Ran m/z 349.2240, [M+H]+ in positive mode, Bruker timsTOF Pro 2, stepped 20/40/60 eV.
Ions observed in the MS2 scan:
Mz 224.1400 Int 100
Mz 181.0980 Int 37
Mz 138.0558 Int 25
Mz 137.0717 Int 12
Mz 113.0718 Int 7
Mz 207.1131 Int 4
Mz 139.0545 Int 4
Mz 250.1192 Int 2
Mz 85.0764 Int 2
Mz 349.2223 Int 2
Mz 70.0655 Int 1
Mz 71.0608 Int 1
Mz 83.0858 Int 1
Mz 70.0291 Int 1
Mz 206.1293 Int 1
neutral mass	348.2161
precursor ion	C18H29N4O3+
fragments	224.1400 C11H18N3O2+, 181.0980 C9H13N2O2+, 138.0558 C7H8NO2+, 137.0717 C7H9N2O+, 113.0718 C5H9N2O+
formula	C18H28N4O3
rdbe	7
groups	amide; urea; piperazine
smiles	CC(C)c1cc(C(=O)N2CCN(C(=O)NC3CCCCC3)CC2)no1
